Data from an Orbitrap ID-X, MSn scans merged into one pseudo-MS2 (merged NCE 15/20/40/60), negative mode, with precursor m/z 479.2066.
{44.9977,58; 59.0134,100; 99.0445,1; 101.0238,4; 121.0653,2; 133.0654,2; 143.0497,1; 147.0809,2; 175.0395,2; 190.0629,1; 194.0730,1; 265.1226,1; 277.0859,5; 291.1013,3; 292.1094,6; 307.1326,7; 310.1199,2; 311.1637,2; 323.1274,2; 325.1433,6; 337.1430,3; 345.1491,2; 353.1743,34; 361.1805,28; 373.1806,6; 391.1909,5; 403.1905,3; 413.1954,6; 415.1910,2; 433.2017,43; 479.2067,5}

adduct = [M+HCOO]-
candidate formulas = C18H32F2N6S2 (-3.2 ppm), C18H37F2O5PS (+3.8 ppm), C24H31FO6 (-4.8 ppm), C20H27F5N4O (-4.8 ppm); 78 CHNOPSFCl formulas within 5 ppm
formula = C24H31FO6
precursor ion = C25H32FO8-
fragments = 433.2017 C24H30FO6-; 59.0134 C2H3O2-; 44.9977 CHO2-
diagnostic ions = 59.0134 = acetate or sugar cross-ring ion
rdbe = 9
class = Pregnane steroids
groups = ester; ketone; alcohol; steroid-type tetracycle
smiles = CC(=O)OCC(=O)C1(O)C(C)CC2C3CCC4=CC(=O)C=CC4(C)C3(F)C(O)CC21C
name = Dexamethasone acetate
